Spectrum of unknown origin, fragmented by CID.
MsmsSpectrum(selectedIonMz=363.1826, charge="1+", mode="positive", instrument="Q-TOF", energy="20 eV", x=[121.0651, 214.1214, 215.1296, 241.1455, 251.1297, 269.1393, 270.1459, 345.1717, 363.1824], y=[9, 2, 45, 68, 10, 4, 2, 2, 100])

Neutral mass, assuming [M+H]+: 363.1826 - 1.0073 = 362.1753 Da.
10 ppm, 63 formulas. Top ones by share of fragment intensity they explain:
C19H27N2O3P -1.7 ppm, 100%
C17H30O6S -2.7 ppm, 100%
C21H22N4O2 +2.9 ppm, 100%
C17H27FO7 +3.4 ppm, 100%
Candidates C21H22N4O2 and C17H30O6S explain the spectrum equally; C21H22N4O2 is correct (+2.9 ppm, RDBE 13).
Major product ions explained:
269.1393 C15H17N4O+, loss of C6H6O
251.1297 C15H15N4+, loss of C6H8O2
241.1455 C14H17N4+, loss of C7H6O2
215.1296 C12H15N4+, loss of C9H8O2
121.0651 C8H9O+, loss of C13H14N4O
Which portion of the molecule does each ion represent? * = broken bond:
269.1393 *C(C)C(=O)Nc1ccc(C)cc1-c1nc(C2CC2)n[nH]1
215.1296 *Nc1ccc(C)cc1-c1nc(C2CC2)n[nH]1
121.0651 *C(C)Oc1ccccc1
Result: N-[2-(3-cyclopropyl-1H-1,2,4-triazol-5-yl)-4-methylphenyl]-2-phenoxypropanamide | C21H22N4O2 | Cc1ccc(NC(=O)C(C)Oc2ccccc2)c(-c2nc(C3CC3)n[nH]2)c1
